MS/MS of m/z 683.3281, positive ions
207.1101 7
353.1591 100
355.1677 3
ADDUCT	[2M+Na]+
FORMULA	C17H22N4O3
FRAGMENTS	353.1591 C17H22N4NaO3+
RDBE	9
INSTRUMENT	Bruker timsTOF Pro 2
COLLISION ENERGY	40 eV
CCS	245.9
